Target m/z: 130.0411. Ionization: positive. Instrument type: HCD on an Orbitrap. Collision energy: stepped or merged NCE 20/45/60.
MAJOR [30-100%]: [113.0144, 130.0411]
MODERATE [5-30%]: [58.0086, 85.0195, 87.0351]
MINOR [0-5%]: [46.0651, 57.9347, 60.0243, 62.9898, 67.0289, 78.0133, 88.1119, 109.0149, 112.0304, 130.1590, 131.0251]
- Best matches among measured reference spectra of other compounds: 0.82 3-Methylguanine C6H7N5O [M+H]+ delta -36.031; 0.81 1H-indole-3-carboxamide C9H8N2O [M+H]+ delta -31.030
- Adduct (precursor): [M+H]+
- Possible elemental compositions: C4H4FN3O (-0.1 ppm)
- Top-ranked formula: C4H4FN3O
- SMILES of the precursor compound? Nc1[nH]c(=O)ncc1F
- Putative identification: 5-Fluorocytosine
